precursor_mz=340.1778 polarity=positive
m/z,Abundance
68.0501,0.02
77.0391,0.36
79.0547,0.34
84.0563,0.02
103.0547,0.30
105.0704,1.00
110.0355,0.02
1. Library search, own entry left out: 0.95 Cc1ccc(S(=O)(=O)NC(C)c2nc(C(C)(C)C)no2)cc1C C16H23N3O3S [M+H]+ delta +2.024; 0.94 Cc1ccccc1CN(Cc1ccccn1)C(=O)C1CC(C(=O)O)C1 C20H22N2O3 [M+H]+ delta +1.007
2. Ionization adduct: [M+H]+
3. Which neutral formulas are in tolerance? C18H21N5O2 (+2.9 ppm), C12H23F2N5O4 (-3.8 ppm), C10H26ClN9S (-4.5 ppm), C15H22F5N3 (-8.4 ppm); 32 CHNOPSFCl formulas within 10 ppm
4. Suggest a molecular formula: C18H21N5O2
5. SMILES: Cc1noc(C)c1CNC(=O)Nc1ccnn1CCc1ccccc1
6. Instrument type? Bruker timsTOF Pro 2
7. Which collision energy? 60 eV
8. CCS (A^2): 180.4
